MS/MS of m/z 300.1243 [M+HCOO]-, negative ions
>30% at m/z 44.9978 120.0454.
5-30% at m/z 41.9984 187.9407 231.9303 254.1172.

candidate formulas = C16H17NO2 (+0.7 ppm), C9H17N7S (-2.0 ppm), C8H21N3O4S (+3.2 ppm), C11H18ClN5 (+4.0 ppm); 10 CHNOPSFCl formulas within 5 ppm
formula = C16H17NO2
diagnostic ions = 41.9984 = cyanate
rdbe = 9
class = Benzenoids > Benzene and substituted derivatives > Phenethylamines
name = N-benzoylphenylalaninol
smiles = O=C(NC(CO)Cc1ccccc1)c1ccccc1
instrument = Orbitrap ID-X, MSn scans merged into one pseudo-MS2
collision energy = merged NCE 15/20/40/60
